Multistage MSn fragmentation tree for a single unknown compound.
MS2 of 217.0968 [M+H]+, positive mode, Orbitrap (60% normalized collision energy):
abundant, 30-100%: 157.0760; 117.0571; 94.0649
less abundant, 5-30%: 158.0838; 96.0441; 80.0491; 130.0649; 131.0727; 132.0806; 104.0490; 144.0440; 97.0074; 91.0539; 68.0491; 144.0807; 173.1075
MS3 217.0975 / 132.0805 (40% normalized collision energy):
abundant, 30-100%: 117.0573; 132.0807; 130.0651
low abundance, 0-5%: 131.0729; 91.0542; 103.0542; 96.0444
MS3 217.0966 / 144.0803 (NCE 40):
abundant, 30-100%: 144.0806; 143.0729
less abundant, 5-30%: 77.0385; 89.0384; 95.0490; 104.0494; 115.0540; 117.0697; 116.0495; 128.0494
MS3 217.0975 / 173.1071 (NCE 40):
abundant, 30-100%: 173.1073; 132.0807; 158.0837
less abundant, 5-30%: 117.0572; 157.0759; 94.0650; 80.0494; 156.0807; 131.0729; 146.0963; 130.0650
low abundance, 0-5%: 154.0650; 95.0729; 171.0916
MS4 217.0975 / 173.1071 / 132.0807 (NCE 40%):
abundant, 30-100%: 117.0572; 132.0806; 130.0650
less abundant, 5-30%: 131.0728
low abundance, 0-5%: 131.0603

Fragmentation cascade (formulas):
C12H13N2O2+, minus CO2 gives C11H13N2+, minus C2H3N gives C9H10N+
Q: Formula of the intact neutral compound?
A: C12H12N2O2
Q: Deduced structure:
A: Cc1cc(C(=O)O)c(C)n1-c1ccccn1
